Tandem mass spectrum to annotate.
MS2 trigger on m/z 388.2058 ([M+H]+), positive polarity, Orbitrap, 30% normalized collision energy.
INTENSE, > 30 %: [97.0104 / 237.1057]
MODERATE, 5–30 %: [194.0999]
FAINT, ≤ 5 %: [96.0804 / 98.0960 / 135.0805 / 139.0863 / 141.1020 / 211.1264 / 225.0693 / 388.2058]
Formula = C21H29N3O2S
Class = Anisoles
Smiles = COc1ccc(CCNC(=O)NCC2CCN(Cc3ccsc3)CC2)cc1
